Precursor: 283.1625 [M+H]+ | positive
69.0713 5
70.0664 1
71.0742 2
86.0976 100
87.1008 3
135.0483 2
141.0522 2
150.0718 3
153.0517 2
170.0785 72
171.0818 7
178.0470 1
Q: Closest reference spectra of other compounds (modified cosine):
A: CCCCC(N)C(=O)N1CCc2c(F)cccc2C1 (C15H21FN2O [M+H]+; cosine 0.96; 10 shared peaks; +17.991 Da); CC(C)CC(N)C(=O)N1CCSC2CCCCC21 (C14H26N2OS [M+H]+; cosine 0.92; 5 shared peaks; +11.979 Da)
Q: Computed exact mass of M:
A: 282.1544
Q: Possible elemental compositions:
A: C10H26N4OS2 (+1.5 ppm), C15H20F2N2O (+3.0 ppm), C12H24F2N2OS (-8.9 ppm); 18 CHNOPSFCl formulas within 10 ppm
Q: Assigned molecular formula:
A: C15H20F2N2O
Q: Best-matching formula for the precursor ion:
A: C15H21F2N2O+
Q: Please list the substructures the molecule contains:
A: amide; primary amine; benzene ring; aryl fluoride
Q: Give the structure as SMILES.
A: CC(C)(C)C(N)C(=O)N1CCc2c(F)ccc(F)c2C1
Q: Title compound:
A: (2S)-2-amino-1-(5,8-difluoro-1,2,3,4-tetrahydroisoquinolin-2-yl)-3,3-dimethylbutan-1-one
Q: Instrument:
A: Bruker timsTOF Pro 2
Q: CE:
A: 40 eV
Q: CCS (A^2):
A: 166.9
